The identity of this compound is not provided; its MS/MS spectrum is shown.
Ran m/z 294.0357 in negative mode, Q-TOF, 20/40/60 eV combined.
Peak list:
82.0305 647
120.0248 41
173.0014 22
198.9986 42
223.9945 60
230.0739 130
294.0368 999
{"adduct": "[M-H]-", "precursor_ion": "C12H9FN3O3S-", "fragments": "198.9986 C7H4FN2O2S-, 120.0248 C7H3FN-", "formula": "C12H10FN3O3S", "groups": "nitrile, sulfonamide, benzene ring, aryl fluoride", "smiles": "c1(C)cnc(CNS(=O)(=O)c2cccc(F)c2C#N)o1", "name": "2-cyano-3-fluoro-N-[(5-methyl-1,3-oxazol-2-yl)methyl]benzene-1-sulfonamide"}
